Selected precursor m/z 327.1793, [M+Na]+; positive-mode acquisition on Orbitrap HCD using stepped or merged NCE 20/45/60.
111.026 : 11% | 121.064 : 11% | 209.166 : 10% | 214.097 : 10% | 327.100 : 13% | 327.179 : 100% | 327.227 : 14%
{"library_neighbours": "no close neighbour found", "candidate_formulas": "C16H24N4O2 (+0.5 ppm), C9H24N10S (-1.8 ppm), C13H25FN4O3 (-3.3 ppm), C15H28O6 (+4.9 ppm), C14H29N2O3P (-4.9 ppm); 8 CHNOPSFCl formulas within 5 ppm", "formula": "C16H24N4O2", "fragments": "214.097 C12H12N3O+, 209.166 C12H21N2O+, 121.064 C8H9O+", "smiles": "CN1CC(CN2CCCC(COc3ncccn3)C2)CC1=O"}
